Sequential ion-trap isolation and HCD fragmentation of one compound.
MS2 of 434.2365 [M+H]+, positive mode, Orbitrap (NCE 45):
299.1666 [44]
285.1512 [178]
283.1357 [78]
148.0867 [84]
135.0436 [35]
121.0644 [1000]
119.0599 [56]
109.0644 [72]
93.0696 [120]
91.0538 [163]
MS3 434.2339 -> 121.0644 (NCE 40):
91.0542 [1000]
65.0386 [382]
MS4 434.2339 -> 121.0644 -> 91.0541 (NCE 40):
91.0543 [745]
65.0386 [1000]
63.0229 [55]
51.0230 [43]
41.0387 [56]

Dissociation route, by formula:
C25H29FN5O+ -(C17H20FN5)-> C8H9O+ -(CH2O)-> C7H7+
FORMULA	C25H28FN5O
NAME	1-(2-FLUOROPHENYL)-4-{6-[(2-METHOXYPHENYL)METHYL]-5H,6H,7H,8H-PYRIDO[4,3-D]PYRIMIDIN-2-YL}PIPERAZINE
SMILES	COc1ccccc1CN1CCc2nc(N3CCN(c4ccccc4F)CC3)ncc2C1
